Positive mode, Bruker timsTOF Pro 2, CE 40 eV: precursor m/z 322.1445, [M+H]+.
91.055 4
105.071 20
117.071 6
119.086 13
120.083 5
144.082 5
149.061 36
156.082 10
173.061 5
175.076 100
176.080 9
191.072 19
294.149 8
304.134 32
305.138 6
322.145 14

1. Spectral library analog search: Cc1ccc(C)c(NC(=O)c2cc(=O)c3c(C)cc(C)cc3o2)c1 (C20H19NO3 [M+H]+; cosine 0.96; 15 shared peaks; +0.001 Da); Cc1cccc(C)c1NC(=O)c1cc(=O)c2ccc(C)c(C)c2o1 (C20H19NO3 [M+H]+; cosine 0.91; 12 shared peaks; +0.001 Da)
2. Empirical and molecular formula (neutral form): C20H19NO3
3. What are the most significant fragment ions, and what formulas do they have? 304.134 C20H18NO2+, 175.076 C11H11O2+, 105.071 C8H9+
4. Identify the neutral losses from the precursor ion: H2O (water) to 304.134
5. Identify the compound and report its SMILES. Cc1cccc(C)c1NC(=O)c1cc(=O)c2c(C)cc(C)cc2o1
6. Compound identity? N-(2,6-dimethylphenyl)-5,7-dimethyl-4-oxo-4H-chromene-2-carboxamide
